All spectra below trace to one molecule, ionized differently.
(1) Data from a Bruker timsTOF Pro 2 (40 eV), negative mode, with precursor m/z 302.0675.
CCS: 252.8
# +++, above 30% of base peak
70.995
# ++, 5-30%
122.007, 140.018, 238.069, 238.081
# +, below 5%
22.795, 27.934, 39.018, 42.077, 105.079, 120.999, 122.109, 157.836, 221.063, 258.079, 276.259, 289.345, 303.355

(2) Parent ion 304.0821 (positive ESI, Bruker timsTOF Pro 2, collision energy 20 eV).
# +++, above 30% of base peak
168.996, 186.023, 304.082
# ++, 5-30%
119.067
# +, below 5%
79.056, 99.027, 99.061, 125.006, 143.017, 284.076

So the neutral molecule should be 303.0748 from 302.0675 as [M-H]-; 303.0748 from 304.0821 as [M+H]+.
{"formula": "C13H15F2NO3S", "fragments": "from the [M+H]+ precursor, 284.076 C13H15FNO3S+; 186.023 C7H8NO3S+; 168.996 C7H5O3S+; 119.067 C6H9F2+; 99.061 C6H8F+", "smiles": "C=CCC(C)(NC(=O)c1cc(C)c(C(=O)O)s1)C(F)F"}
